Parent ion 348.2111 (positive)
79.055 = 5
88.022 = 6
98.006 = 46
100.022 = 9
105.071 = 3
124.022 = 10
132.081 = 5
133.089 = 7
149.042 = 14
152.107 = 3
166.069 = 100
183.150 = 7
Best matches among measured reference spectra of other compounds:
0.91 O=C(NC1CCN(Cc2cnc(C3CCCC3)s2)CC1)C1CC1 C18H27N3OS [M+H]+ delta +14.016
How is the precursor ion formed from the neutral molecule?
[M+H]+
Deduce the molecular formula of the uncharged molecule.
C19H29N3OS
Fragment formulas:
166.069 C9H12NS+, 149.042 C9H9S+, 124.022 C6H6NS+, 100.022 C4H6NS+, 98.006 C4H4NS+
Annotated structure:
c1(CN2CCC(N3CCCCC3=O)CC2)cnc(C2CCCC2)s1
MS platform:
Bruker timsTOF Pro 2
Collision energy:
40 eV
CCS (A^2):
188.8
